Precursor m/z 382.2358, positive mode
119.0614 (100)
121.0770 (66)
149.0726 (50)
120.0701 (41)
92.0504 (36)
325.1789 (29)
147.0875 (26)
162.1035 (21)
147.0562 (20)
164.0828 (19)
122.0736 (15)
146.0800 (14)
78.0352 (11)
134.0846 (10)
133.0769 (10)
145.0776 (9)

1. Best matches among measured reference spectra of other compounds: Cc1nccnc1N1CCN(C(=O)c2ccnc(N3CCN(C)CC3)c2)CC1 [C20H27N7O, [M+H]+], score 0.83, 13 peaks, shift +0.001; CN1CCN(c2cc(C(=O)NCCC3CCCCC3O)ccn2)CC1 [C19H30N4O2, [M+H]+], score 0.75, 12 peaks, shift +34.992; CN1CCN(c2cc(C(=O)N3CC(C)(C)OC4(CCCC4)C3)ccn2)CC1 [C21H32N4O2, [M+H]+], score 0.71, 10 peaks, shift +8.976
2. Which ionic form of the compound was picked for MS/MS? [M+H]+
3. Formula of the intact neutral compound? C20H27N7O
4. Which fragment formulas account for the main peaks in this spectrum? 325.1789 C17H21N6O+; 162.1035 C9H12N3+; 149.0726 C8H9N2O+; 147.0562 C8H7N2O+; 121.0770 C7H9N2+; 120.0701 C7H8N2+; 119.0614 C7H7N2+; 92.0504 C6H6N+
5. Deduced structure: CN1CCN(c2cc(C(=O)N3CCCC(c4ccnc(N)n4)C3)ccn2)CC1
6. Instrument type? Bruker timsTOF Pro 2
7. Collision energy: 60 eV
8. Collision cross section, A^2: 188.8
